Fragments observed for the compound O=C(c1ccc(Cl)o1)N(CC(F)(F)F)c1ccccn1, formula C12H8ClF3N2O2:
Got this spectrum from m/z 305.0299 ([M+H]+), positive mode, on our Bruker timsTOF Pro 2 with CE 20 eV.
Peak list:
- 269.0535/100
- 209.9932/40
- 305.0302/11
- 128.9741/7
- 203.0433/5
Collision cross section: 155.7
